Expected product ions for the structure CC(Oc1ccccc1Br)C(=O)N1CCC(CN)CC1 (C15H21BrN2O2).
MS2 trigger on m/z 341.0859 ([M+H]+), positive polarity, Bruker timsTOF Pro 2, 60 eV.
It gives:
> peak_mz:68.050 | rel:25 | id:C4H6N+
> peak_mz:69.057 | rel:16 | id:C4H7N+
> peak_mz:70.065 | rel:13 | id:C4H8N+
> peak_mz:79.054 | rel:13 | id:C6H7+
> peak_mz:80.049 | rel:11 | id:C5H6N+
> peak_mz:81.057 | rel:12 | id:C5H7N+
> peak_mz:82.065 | rel:15 | id:C5H8N+
> peak_mz:84.081 | rel:15 | id:C5H10N+
> peak_mz:85.076 | rel:10 | id:C4H9N2+
> peak_mz:91.054 | rel:65 | id:C7H7+
> peak_mz:92.062 | rel:24 | id:C7H8+
> peak_mz:94.066 | rel:12 | id:C6H8N+
> peak_mz:96.081 | rel:100 | id:C6H10N+
> peak_mz:98.097 | rel:74 | id:C6H12N+
> peak_mz:119.050 | rel:21 | id:C8H7O+
> peak_mz:120.057 | rel:77 | id:C8H8O+
> peak_mz:124.112 | rel:31 | id:C8H14N+
> peak_mz:126.092 | rel:10 | id:C7H12NO+
> peak_mz:154.950 | rel:30 | id:C6H4Br+
